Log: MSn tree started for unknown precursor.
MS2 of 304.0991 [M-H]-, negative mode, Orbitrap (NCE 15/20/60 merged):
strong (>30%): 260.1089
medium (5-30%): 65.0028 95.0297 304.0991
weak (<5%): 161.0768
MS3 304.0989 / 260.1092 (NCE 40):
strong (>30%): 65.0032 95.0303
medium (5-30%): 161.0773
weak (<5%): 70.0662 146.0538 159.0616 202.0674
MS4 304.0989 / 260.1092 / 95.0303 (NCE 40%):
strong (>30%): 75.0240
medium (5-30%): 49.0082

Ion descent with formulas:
C16H15FNO4-, minus CO2 gives C15H15FNO2-, minus C9H11NO2 gives C6H4F-
Deduce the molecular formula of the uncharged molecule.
C16H16FNO4
SMILES:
CCN(C(=O)c1cc(C(=O)O)co1)C(C)c1ccc(F)cc1
